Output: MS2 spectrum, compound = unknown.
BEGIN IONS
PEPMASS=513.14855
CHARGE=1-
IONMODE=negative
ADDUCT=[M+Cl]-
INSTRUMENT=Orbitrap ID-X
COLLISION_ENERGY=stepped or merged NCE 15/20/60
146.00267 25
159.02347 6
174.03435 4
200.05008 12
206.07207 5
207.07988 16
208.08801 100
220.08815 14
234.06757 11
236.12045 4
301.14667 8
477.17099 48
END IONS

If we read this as [M+Cl]-, the neutral should be 513.14855 - 34.9694 = 478.1791 Da.
Taking C24H26N6O3S from the 151 candidates at 5 ppm (+0.9 ppm error, RDBE 15).
Annotated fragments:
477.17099 C24H25N6O3S-, loss of hydrogen chloride (ClH)
234.06757 C14H8N3O-, loss of C10H18ClN3O2S
220.08815 C14H10N3-, loss of C10H16ClN3O3S
208.08801 C13H10N3-, loss of C11H16ClN3O3S
200.05008 C7H10N3O2S-, loss of C17H16ClN3O
159.02347 C5H7N2O2S-, loss of C19H19ClN4O
146.00267 C3H4N3O2S-, loss of C21H22ClN3O
Conclusion: N-[4-(1H-1,3-BENZODIAZOL-2-YL)PHENYL]-1-[(1-ETHYL-1H-IMIDAZOL-4-YL)SULFONYL]PIPERIDINE-3-CARBOXAMIDE, C24H26N6O3S, CCn1cnc(S(=O)(=O)N2CCCC(C(=O)Nc3ccc(-c4nc5ccccc5[nH]4)cc3)C2)c1.
